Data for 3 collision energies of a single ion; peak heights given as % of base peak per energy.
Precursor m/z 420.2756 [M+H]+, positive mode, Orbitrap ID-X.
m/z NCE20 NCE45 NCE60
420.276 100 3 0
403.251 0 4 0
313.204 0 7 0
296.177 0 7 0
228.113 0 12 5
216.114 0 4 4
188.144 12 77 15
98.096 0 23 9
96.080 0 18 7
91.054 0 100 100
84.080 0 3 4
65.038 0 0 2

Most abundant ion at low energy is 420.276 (C25H34N5O+); at high energy it is 91.054 (C7H7+).
Fragments: 228.113 C13H14N3O+, 188.144 C13H18N+, 98.096 C6H12N+, 96.080 C6H10N+, 91.054 C7H7+
Formula: C25H33N5O
Smiles: CC1CN(CC2CCN(Cc3ccccc3)CC2)C(=O)N(c2cccc(C(=N)N)c2)C1
